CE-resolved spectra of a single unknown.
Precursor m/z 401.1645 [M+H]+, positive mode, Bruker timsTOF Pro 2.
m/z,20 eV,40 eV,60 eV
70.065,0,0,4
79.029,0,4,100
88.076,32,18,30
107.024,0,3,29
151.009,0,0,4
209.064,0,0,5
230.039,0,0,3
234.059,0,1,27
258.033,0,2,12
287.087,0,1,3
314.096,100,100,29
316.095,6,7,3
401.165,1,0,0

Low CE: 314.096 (C16H16N3O2S+) most intense. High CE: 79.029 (C4H3N2+) most intense.
1. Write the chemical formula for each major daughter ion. 314.096 C16H16N3O2S+, 258.033 C12H8N3O2S+, 234.059 C12H12NO2S+, 107.024 C5H3N2O+, 88.076 C4H10NO+, 79.029 C4H3N2+
2. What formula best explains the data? C20H24N4O3S
3. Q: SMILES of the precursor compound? C1CN(C(=O)c2c(NC(=O)c3cnccn3)sc3c2CCC(C)(C)C3)CCO1
4. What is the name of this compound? N-[6,6-dimethyl-3-(morpholine-4-carbonyl)-4,5,6,7-tetrahydro-1-benzothiophen-2-yl]pyrazine-2-carboxamide
